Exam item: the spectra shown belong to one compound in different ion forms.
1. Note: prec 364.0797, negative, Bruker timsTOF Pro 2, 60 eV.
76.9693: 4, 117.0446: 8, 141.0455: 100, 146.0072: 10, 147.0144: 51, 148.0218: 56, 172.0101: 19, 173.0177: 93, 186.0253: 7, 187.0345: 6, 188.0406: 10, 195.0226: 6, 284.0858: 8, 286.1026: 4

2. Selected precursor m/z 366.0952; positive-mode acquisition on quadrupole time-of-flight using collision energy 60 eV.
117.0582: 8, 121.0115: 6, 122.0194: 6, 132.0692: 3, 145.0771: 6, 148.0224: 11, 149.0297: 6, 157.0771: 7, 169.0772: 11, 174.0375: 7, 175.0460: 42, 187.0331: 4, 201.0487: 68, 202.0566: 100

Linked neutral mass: 365.0870 from 364.0797 as [M-H]-, 365.0879 from 366.0952 as [M+H]+
{"formula": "C16H19N3O3S2", "fragments": "from the [M-H]- precursor, 284.0858 C15H14N3OS-, 187.0345 C10H7N2S-, 173.0177 C9H5N2S-, 148.0218 C8H6NS-, 147.0144 C8H5NS-", "smiles": "CS(=O)(=O)Nc1ccc(-c2csc(CCN3CCCC3=O)n2)cc1"}
